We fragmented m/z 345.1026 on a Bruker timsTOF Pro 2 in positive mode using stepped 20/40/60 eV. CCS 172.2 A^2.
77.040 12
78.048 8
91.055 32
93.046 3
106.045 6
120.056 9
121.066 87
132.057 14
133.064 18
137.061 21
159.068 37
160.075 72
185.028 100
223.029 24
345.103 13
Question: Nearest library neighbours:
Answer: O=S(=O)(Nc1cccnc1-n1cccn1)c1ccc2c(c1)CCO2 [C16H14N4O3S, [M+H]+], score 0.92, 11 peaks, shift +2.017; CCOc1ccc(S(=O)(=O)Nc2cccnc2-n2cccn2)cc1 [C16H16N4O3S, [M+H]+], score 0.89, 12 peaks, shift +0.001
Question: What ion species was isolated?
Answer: [M+H]+
Question: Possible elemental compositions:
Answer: C13H14F6N2O2 (-1.8 ppm), C16H16N4O3S (+2.9 ppm), C8H17F5N4O3S (+3.4 ppm), C9H16F3N6O3P (-5.9 ppm); 95 CHNOPSFCl formulas within 10 ppm
Question: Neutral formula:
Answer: C16H16N4O3S
Question: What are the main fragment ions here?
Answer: 185.028 C8H9O3S+; 159.068 C8H7N4+; 121.066 C8H9O+; 91.055 C7H7+; 78.048 C6H6+; 77.040 C6H5+
Question: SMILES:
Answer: c1(OC)ccc(S(=O)(=O)Nc2cccnc2-n2cccn2)c(C)c1
